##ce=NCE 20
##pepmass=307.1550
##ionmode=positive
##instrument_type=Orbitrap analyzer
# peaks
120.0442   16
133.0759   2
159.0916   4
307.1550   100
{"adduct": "[M+H]+", "candidate_formulas": "C10H19F5N4O (-0.6 ppm), C18H18N4O (-1.1 ppm), C10H20ClFN8 (-2.0 ppm); 14 CHNOPSFCl formulas within 5 ppm", "formula": "C18H18N4O", "smiles": "c1(C)nc2ccccc2n1C1CN(C(=O)Cc2cccnc2)C1"}
